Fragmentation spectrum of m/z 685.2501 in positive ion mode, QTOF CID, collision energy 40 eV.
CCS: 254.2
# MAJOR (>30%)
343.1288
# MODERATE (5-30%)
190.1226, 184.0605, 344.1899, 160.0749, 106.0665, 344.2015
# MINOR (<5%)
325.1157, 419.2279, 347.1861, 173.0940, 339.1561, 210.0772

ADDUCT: [2M+H]+
NEUTRAL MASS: 342.1216
FORMULA: C18H18N2O5
SMILES: CCN(C(=O)c1ccc(C(=O)O)o1)C1CCN(c2ccccc2)C1=O
NAME: 5-[ethyl(2-oxo-1-phenylpyrrolidin-3-yl)carbamoyl]furan-2-carboxylic acid
